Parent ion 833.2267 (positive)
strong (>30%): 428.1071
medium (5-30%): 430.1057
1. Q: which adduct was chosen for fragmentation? [2M+Na]+
2. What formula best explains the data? C19H23N3O3S2
3. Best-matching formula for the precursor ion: C38H46N6NaO6S4+
4. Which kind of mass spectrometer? Bruker timsTOF Pro 2
5. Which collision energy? 20 eV
6. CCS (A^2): 265.3
